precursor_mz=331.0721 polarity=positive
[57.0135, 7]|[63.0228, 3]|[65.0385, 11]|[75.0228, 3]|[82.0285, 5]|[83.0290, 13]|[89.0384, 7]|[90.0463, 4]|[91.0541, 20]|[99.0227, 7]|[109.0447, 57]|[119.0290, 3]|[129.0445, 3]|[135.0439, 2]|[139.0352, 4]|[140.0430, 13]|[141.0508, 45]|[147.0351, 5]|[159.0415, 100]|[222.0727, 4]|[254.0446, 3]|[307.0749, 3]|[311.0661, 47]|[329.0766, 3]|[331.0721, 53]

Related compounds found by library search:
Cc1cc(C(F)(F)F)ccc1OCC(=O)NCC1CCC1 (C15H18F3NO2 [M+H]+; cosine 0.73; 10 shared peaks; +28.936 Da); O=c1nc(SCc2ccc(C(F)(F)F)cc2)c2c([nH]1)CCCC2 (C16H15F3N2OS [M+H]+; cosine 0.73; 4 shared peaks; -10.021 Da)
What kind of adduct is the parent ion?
[M+H]+
Formula:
C14H13F3N2O2S
Write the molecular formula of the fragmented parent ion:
C14H14F3N2O2S+
Give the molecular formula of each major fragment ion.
311.0661 C14H13F2N2O2S+, 159.0415 C8H6F3+, 141.0508 C8H7F2+, 109.0447 C7H6F+, 91.0541 C7H7+
What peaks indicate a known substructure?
91.0541 = benzyl/tropylium
Candidate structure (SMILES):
Cn1c(SCc2cccc(C(F)(F)F)c2)cc(=O)n(C)c1=O
Instrument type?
Orbitrap ID-X, MSn scans merged into one pseudo-MS2
Energy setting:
merged NCE 20/30/40/60
